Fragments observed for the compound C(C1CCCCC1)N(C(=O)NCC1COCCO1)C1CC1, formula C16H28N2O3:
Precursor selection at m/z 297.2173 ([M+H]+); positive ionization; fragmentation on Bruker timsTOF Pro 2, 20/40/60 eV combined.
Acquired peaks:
95.0863,2; 97.1019,32; 154.1597,100; 180.1389,26; 297.2183,30
